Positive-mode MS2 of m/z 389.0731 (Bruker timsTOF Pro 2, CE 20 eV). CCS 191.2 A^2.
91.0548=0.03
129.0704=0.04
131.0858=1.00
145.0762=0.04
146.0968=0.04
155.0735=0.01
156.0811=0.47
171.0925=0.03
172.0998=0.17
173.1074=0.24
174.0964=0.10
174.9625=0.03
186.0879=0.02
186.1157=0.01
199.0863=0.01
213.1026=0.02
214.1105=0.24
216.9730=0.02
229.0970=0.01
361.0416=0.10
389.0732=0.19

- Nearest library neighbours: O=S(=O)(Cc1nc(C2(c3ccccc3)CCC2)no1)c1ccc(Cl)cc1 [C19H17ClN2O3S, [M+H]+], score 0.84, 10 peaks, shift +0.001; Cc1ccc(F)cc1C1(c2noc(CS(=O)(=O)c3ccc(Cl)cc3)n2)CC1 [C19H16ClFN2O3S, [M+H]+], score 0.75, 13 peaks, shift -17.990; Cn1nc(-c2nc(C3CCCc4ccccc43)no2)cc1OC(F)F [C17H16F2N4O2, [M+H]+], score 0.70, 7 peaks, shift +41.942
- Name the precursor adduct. [M+H]+
- exact_mass_neutral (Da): 388.0648
- Give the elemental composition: C19H17ClN2O3S
- Assigned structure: c1cc(S(=O)(=O)Cc2nc(C3CCCc4ccccc43)no2)ccc1Cl
